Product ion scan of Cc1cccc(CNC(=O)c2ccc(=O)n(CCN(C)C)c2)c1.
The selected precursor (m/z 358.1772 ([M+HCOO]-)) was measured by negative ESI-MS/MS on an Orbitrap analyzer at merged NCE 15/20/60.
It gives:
#m/z (Th)  int
44.9976  1.00
92.0497  0.03
94.0289  0.15
120.0443  0.04
312.1705  0.49
